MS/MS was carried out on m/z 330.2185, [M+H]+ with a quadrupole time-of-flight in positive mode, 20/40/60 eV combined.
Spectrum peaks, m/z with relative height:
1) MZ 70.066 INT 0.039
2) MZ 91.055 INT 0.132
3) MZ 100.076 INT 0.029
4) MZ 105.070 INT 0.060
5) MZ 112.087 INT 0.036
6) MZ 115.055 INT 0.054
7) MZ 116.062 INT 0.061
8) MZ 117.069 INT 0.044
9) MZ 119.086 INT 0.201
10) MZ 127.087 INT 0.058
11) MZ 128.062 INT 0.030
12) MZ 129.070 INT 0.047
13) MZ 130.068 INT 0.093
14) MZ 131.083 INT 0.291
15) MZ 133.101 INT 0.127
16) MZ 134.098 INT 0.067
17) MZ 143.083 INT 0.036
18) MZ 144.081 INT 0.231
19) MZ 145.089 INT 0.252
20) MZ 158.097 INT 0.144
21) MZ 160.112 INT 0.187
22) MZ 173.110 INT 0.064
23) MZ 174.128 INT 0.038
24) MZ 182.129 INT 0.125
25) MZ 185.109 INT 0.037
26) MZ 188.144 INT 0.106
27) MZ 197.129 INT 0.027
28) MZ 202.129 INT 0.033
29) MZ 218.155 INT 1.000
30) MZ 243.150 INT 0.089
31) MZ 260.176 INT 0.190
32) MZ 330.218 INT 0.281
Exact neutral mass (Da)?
329.2103
Give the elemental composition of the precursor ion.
C19H28N3O2+
List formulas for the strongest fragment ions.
218.155 C14H20NO+; 145.089 C10H11N+; 144.081 C10H10N+
Assign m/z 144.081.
C10H10N+
How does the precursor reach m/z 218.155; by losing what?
C5H8N2O
What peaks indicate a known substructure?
91.055 = benzyl/tropylium
Molecular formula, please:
C19H27N3O2
Rings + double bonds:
8
List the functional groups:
tertiary amine, benzene ring, morpholine
Inferred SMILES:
C1OC(c2cc(C)ccc2C)CN(Cc2noc(CCC)n2)C1C
Which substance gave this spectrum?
2-(2,5-dimethylphenyl)-5-methyl-4-[(5-propyl-1,2,4-oxadiazol-3-yl)methyl]morpholine
